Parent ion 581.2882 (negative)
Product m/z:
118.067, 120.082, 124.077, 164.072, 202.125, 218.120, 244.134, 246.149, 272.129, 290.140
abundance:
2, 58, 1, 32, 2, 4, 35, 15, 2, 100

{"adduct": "[2M-H]-", "formula": "C16H21NO4", "fragments": "290.140 C16H20NO4-, 246.149 C15H20NO2-, 244.134 C15H18NO2-, 218.120 C13H16NO2-, 164.072 C9H10NO2-, 120.082 C8H10N-", "rdbe": "7", "smiles": "CC1CC(C(=O)Nc2cccc(CCC(=O)O)c2)CCO1", "instrument": "Bruker timsTOF Pro 2", "collision_energy": "60 eV", "ccs": "242.6"}
